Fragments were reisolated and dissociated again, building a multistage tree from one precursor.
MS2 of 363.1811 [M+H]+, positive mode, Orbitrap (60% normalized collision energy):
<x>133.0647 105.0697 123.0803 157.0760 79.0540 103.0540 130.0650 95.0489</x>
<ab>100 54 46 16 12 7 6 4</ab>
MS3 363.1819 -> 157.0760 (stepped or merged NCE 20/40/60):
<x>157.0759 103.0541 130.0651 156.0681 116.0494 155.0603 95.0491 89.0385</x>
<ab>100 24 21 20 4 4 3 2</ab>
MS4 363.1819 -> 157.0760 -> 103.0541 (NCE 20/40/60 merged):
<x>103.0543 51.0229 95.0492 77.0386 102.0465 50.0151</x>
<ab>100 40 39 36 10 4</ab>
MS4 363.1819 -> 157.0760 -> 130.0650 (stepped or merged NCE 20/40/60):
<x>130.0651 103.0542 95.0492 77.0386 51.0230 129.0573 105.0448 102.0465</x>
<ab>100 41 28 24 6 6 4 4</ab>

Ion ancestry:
C21H23N4O2+ -(C11H14N2O2)-> C10H9N2+ -(C2H2N2)-> C8H7+
C21H23N4O2+ -(C11H14N2O2)-> C10H9N2+ -(CHN)-> C9H8N+
{"formula": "C21H22N4O2", "smiles": "Cc1cc(C)cc(C(=O)NCC(=O)NCc2ccccc2-n2ccnc2)c1"}
